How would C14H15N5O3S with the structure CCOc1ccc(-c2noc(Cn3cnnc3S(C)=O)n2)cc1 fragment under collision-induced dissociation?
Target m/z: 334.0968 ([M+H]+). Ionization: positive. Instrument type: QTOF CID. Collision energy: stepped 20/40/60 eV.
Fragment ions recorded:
strong (>30%): 175.087 334.097 147.056
medium (5-30%): 319.074 134.048 102.996 172.018 133.040 119.037 288.091 163.086 162.079 316.087 93.034 130.008 144.023 120.044 77.039
weak (<5%): 114.013 187.087
CCS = 189.7
